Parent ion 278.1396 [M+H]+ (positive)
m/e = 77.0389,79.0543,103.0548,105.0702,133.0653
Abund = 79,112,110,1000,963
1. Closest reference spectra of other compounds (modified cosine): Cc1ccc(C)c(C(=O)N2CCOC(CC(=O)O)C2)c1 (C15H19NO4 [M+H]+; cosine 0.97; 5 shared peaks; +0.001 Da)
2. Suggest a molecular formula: C15H19NO4
3. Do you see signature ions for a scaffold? 77.0389 = phenyl
4. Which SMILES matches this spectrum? Cc1cc(C)cc(C(=O)N2CCOC(CC(=O)O)C2)c1
5. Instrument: Bruker timsTOF Pro 2
6. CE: 40 eV
7. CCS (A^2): 164.4
